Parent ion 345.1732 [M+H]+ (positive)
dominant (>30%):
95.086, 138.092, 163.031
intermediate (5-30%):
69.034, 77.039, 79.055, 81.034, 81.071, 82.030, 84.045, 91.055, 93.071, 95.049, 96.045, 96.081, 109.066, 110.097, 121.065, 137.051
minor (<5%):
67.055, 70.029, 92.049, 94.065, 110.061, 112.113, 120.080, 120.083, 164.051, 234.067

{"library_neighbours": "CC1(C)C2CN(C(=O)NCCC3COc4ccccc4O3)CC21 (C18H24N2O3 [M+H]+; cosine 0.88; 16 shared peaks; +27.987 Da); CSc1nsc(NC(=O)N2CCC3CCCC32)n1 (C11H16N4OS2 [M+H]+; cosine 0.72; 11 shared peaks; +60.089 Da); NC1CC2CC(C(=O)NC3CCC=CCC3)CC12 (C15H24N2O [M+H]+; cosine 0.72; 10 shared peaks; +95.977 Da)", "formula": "C18H21FN4O2", "smiles": "CC(NC(=O)N1CC2C(C1)C2(C)C)c1nc(-c2cccc(F)c2)no1", "instrument": "Bruker timsTOF Pro 2", "collision_energy": "40 eV", "ccs": "262.2"}
